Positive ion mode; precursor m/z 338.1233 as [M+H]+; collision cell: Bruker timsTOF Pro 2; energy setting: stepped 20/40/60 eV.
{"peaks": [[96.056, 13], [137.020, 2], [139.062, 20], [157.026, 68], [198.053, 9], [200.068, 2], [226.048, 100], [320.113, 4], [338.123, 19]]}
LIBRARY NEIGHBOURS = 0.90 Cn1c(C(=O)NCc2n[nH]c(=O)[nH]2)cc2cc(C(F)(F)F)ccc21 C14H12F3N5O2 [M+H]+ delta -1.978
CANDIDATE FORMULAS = C15H14F3N5O (+2.9 ppm), C17H23NO2S2 (-3.0 ppm), C16H23Cl2F2N (-4.6 ppm), C12H20F5NO2S (+7.5 ppm); 58 CHNOPSFCl formulas within 10 ppm
FORMULA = C15H14F3N5O
FRAGMENTS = 226.048 C11H7F3NO+, 139.062 C5H7N4O+, 96.056 C4H6N3+
GROUPS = amide; benzene ring; indole; trifluoromethyl
SMILES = Cn1c(C(=O)NCCc2nnc[nH]2)cc2cc(C(F)(F)F)ccc21
